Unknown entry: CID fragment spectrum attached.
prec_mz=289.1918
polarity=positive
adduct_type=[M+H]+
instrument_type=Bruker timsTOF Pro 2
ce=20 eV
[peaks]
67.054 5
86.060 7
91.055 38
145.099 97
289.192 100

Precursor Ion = C17H25N2O2+
Fragments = 145.099 C11H13+, 91.055 C7H7+, 86.060 C4H8NO+, 67.054 C5H7+
Formula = C17H24N2O2
Smiles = CNC(=O)C1CN(CC2(c3ccccc3)CCC2)CCO1
Name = N-methyl-4-[(1-phenylcyclobutyl)methyl]morpholine-2-carboxamide
